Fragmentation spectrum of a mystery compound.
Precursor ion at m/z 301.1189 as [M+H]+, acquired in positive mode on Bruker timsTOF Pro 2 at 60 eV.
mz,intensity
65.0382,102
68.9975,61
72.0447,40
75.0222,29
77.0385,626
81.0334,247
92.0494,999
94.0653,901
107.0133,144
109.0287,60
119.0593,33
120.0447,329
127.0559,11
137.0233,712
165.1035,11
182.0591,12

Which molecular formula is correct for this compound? C16H16N2O4. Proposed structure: CCNC(=O)c1cccc(NC(=O)c2c(O)cccc2O)c1.
